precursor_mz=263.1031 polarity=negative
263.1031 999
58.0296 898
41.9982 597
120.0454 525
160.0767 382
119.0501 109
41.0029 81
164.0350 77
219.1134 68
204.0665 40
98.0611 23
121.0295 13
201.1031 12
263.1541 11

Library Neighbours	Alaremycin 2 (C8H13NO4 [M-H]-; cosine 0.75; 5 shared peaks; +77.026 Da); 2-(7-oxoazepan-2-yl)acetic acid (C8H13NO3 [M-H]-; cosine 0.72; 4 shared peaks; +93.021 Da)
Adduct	[M-H]-
Candidate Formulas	C11H18F2N2OS (-1.6 ppm), C13H16N2O4 (-2.4 ppm), C13H22ClFS (-4.2 ppm); 9 CHNOPSFCl formulas within 5 ppm
Formula	C13H16N2O4
Groups	carboxylic acid, amide, benzene ring
Smiles	CC(C)(CC(N)=O)NC(=O)c1ccc(C(=O)O)cc1
Instrument	Orbitrap ID-X
Collision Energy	NCE 20/30/60 merged
